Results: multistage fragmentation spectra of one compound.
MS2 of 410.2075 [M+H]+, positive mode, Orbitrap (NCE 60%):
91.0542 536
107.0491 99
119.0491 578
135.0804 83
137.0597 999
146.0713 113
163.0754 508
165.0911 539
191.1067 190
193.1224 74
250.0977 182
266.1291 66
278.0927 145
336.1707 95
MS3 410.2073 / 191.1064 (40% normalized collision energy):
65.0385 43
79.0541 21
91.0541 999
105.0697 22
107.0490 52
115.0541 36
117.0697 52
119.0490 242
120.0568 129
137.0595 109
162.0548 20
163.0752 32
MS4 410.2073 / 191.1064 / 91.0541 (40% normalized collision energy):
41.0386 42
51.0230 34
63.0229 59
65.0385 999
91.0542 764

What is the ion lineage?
C23H28N3O4+, minus C11H13N3O2 gives C12H15O2+, minus C5H8O2 gives C7H7+
1. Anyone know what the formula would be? C23H27N3O4
2. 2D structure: N(CCc1ccc(OCC)c(OCC)c1)c1nc(C(=O)OCC)nc2ccccc12
